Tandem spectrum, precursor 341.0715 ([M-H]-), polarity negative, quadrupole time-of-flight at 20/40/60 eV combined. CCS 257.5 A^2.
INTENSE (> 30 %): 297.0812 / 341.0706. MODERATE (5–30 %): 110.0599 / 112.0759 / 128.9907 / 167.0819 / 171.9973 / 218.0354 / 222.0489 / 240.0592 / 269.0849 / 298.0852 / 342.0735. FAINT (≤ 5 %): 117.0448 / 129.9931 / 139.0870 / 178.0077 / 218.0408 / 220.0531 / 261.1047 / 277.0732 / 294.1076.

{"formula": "C15H16ClFN2O4", "groups": "carboxylic acid; amide; benzene ring; piperidine; aryl fluoride; aryl chloride", "name": "(2S,5S)-1-(3-chloro-5-fluorobenzoyl)-5-(methylcarbamoyl)piperidine-2-carboxylic acid", "smiles": "CNC(=O)C1CCC(C(=O)O)N(C(=O)c2cc(F)cc(Cl)c2)C1"}
